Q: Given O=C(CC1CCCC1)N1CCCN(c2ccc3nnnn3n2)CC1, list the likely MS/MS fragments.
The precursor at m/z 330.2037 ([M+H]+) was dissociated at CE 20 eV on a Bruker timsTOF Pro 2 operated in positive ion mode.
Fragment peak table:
82.065 | 8
83.085 | 17
121.077 | 12
164.119 | 79
168.139 | 7
180.139 | 18
274.192 | 29
330.204 | 100
Ion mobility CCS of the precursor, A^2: 175.1
